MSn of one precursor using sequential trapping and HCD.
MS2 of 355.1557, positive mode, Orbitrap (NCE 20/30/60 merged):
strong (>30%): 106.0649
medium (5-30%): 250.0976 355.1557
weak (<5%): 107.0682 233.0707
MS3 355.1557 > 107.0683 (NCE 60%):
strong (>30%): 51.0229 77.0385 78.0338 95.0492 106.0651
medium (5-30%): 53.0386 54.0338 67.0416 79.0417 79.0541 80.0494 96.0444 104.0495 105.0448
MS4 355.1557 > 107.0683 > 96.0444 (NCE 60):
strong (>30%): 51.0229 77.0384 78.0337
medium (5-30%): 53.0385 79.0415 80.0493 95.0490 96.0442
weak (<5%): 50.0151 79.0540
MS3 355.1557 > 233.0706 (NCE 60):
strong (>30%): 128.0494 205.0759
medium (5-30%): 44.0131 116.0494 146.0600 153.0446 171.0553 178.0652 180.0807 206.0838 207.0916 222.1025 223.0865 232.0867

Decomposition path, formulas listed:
C22H19N4O+ -(C7H10N2)-> C15H9N2O+
adduct: [M+H]+
formula: C22H18N4O
smiles: O=C(NCCc1ccncc1)c1cc(-c2ccccn2)nc2ccccc12
name: 2-(pyridin-2-yl)-N-[2-(pyridin-4-yl)ethyl]quinoline-4-carboxamide
